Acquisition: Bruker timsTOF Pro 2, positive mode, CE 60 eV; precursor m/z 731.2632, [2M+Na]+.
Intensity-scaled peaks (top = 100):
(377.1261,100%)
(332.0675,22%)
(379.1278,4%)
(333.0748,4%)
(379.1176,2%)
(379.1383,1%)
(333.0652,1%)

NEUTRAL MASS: 354.1362
FORMULA: C15H22N4O4S
FRAGMENTS: 332.0675 C13H15N3NaO4S+
SMILES: C=CCNS(=O)(=O)c1cccc(C(=O)NCCNC(=O)N(C)C)c1
NAME: N-{2-[(dimethylcarbamoyl)amino]ethyl}-3-[(prop-2-en-1-yl)sulfamoyl]benzamide
